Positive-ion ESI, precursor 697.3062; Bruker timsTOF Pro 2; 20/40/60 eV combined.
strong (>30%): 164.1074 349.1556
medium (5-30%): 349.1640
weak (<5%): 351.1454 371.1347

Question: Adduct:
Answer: [2M+H]+
Question: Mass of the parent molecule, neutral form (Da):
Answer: 348.1508
Question: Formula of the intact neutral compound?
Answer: C18H24N2O3S
Question: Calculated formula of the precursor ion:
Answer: C36H49N4O6S2+
Question: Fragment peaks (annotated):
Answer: 164.1074 C10H14NO+
Question: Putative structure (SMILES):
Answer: Cc1cc(C(=O)NCCS(=O)(=O)c2ccccc2)c(C)n1C(C)C
